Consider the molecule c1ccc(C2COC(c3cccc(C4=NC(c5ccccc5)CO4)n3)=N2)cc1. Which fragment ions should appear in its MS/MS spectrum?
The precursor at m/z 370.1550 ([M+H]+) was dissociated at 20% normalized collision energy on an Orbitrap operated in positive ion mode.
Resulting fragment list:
370.1545;100% [C23H20N3O2+] 250.0974;25% [C15H12N3O+] 251.0814;12% [C15H11N2O2+] 352.1440;9% [C23H18N3O+] 121.0647;9% [C8H9O+]
223.0867;5% [C14H11N2O+] 232.0870;4% [C15H10N3+] 221.0711;3% [C14H9N2O+]
